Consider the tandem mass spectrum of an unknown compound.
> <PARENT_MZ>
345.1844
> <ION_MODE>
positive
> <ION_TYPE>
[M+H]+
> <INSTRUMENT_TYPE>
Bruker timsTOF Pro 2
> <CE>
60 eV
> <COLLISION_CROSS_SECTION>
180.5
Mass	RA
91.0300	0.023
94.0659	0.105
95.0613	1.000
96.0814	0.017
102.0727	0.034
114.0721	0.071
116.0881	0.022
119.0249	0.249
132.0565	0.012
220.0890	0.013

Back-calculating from [M+H]+, 345.1844 - 1.0073 yields a neutral mass of 344.1771 Da.
Accurate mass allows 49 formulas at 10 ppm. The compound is C17H21FN6O (+3.0 ppm, 10 rings plus double bonds).
Main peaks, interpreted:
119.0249 C6H3N2O+, loss of C11H19FN4
114.0721 C6H9FN+, loss of C11H13N5O
102.0727 C5H9FN+, loss of C12H13N5O
In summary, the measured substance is CN(CC1CC(F)CN1Cc1nccn1C)C(=O)c1c[nH]c(C#N)c1, of composition C17H21FN6O.
